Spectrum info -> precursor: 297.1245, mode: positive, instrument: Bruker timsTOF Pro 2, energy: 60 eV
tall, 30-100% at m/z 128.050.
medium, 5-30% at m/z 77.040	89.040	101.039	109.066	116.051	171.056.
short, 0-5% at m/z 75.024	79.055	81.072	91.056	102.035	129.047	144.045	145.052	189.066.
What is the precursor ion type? [M+H]+
Formula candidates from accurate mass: C17H16N2O3 (+3.8 ppm), C9H17F5N2O3 (+4.4 ppm), C17H19ClF2 (+9.8 ppm); 34 CHNOPSFCl formulas within 10 ppm
From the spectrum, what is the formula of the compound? C17H16N2O3
Assigned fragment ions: 128.050 C9H6N+; 116.051 C8H6N+; 109.066 C7H9O+
SMILES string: Cc1ccc(C(C)NC(=O)c2cc(O)nc3ccccc23)o1
